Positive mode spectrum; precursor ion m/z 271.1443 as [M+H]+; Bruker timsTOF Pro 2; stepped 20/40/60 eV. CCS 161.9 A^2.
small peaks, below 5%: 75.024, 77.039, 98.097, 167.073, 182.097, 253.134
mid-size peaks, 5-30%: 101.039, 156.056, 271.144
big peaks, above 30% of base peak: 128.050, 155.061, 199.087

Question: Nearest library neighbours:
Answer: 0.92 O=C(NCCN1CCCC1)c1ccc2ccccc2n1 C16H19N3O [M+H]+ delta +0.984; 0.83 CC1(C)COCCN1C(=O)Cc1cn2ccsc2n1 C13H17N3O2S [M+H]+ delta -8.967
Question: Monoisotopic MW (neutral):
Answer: 270.1368
Question: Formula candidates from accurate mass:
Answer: C16H18N2O2 (+0.7 ppm), C13H19FN2O3 (-3.5 ppm), C14H23O3P (-5.4 ppm), C9H15FN8O (+6.4 ppm); 21 CHNOPSFCl formulas within 10 ppm
Question: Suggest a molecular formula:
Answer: C16H18N2O2
Question: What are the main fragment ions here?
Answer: 199.087 C12H11N2O+, 155.061 C10H7N2+, 128.050 C9H6N+, 77.039 C6H5+
Question: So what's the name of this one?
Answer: 1-(3,3-dimethylmorpholine-4-carbonyl)isoquinoline
Question: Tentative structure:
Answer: CC1(C)COCCN1C(=O)c1nccc2ccccc12
